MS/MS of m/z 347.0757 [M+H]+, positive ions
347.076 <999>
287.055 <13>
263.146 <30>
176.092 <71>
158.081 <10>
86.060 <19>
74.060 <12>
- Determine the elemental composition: C17H14O8
- Identify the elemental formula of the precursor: C17H15O8+
- Predicted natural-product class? Shikimates and Phenylpropanoids > Flavonoids
- Output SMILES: O(C)c1cc(-c2oc3cc(O)cc(O)c3c(=O)c2O)cc(OC)c1O
- Putative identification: Syringetin
- Instrument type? Orbitrap ID-X
- Energy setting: NCE 20
